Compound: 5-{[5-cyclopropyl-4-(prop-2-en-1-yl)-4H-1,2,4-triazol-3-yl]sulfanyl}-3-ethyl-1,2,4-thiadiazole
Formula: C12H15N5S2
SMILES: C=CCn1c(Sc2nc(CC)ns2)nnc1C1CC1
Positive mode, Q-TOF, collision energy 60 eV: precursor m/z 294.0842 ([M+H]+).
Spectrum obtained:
#m/z,Intensity,Ion
68.0498,265,
69.0458,381,
70.9957,221,
71.9909,139,
73.0113,984,
77.0392,226,
81.0455,472,
84.9863,274,C2HN2S+
85.0110,257,
86.0064,932,
87.0140,143,
93.0454,144,C5H5N2+
98.0068,185,C4H4NS+
99.0018,356,C3H3N2S+
102.9677,996,
113.0174,1000,C4H5N2S+
140.0282,162,C5H6N3S+
148.0885,155,C8H10N3+
152.0282,215,C6H6N3S+
166.0432,593,C7H8N3S+
